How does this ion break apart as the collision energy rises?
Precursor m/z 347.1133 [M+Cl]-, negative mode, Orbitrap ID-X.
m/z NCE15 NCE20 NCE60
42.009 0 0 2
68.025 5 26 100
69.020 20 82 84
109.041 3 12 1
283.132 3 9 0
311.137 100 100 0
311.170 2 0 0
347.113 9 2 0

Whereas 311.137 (C14H15N8O-) is the most intense fragment under gentle conditions, 68.025 (C2H2N3-) prevails under harsh ones.
FRAGMENTS: 311.137 C14H15N8O-, 69.020 CHN4-, 68.025 C2H2N3-
FORMULA: C14H16N8O
SMILES: O=C(CCCn1cnnn1)Nc1ccc(Cn2cncn2)cc1
